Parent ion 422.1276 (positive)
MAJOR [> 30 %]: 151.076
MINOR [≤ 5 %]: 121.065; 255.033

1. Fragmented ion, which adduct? [M+H]+
2. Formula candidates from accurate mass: C21H25ClNO4P (-1.5 ppm), C20H23NO7S (+1.9 ppm), C15H25Cl2N7OS (-3.6 ppm), C17H25ClFN3O4S (-8.3 ppm), C14H21F2N7O2S2 (+8.8 ppm); 195 CHNOPSFCl formulas within 10 ppm
3. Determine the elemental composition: C20H23NO7S
4. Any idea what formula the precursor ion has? C20H24NO7S+
5. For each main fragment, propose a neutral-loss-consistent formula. 255.033 C11H11O5S+; 151.076 C9H11O2+; 121.065 C8H9O+
6. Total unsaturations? 10
7. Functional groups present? amide, sulfone, methoxy, benzene ring
8. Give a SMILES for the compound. COc1ccc(OC)cc1CNC(=O)CCS(=O)(=O)c1ccc2c(c1)OCCO2
9. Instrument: Bruker timsTOF Pro 2
10. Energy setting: 20 eV
11. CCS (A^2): 202.6
